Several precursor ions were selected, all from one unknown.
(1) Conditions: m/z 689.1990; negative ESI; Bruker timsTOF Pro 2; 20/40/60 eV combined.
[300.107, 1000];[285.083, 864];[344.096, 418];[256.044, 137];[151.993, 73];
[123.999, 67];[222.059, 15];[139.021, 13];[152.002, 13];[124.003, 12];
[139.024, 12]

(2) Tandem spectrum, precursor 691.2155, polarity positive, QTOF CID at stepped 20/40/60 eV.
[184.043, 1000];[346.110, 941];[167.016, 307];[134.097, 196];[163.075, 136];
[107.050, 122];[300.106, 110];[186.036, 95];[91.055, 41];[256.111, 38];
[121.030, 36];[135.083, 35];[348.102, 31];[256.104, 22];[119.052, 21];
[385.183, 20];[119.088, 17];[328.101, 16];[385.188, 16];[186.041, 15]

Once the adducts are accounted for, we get 345.1031 from 689.1990 as [2M-H]-, 345.1041 from 691.2155 as [2M+H]+.
1. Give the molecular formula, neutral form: C18H19NO4S
2. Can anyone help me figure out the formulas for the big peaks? from the [2M-H]- precursor, 344.096 C18H18NO4S-; 300.107 C17H18NO2S-; 256.044 C14H10NO2S-; 151.993 C7H4O2S-; 123.999 C6H4OS-
3. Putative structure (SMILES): CCC(NC(=O)c1ccc(S(C)=O)cc1)(C(=O)O)c1ccccc1
